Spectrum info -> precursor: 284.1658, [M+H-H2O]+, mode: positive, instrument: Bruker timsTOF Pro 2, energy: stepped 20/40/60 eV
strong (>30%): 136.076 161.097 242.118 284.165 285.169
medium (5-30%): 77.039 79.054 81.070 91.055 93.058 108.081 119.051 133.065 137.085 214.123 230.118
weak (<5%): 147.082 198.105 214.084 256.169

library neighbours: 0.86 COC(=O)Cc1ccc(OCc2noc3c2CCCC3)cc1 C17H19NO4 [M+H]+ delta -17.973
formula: C18H23NO3
smiles: CC(O)CCc1ccc(OCc2noc3c2CCCC3)cc1
